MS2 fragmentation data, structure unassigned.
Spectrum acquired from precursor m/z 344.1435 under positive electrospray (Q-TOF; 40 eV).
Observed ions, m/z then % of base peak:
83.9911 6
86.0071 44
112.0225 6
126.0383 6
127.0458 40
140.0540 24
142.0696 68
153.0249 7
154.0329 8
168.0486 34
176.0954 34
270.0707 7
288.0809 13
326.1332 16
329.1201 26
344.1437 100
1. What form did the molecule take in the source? [M+H]+
2. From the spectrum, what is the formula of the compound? C18H21N3O2S
3. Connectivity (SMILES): C1CCc2cc(NC(=O)c3cnc(C(C)(C)C)s3)ccc2NC1=O
